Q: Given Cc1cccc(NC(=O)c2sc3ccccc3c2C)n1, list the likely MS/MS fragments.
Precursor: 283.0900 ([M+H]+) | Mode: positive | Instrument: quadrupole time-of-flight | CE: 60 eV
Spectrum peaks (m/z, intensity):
MAJOR [over 30%]: 147.027 [C9H7S+]
MODERATE [5 to 30%]: 68.980; 77.039 [C6H5+]; 92.050 [C6H6N+]; 103.055; 115.055; 121.011; 175.022 [C10H7OS+]
CCS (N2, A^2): 165.1
